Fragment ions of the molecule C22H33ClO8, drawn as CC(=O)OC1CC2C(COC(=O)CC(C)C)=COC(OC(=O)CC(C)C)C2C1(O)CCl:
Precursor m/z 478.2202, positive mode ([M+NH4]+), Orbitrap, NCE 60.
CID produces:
> 30 %	105.070
5–30 %	43.018 57.070 79.054 91.054 103.054 115.054 133.065 151.075 161.060 169.042
≤ 5 %	85.065 93.033 94.065 95.049 113.015 117.070 123.080 141.047 197.037
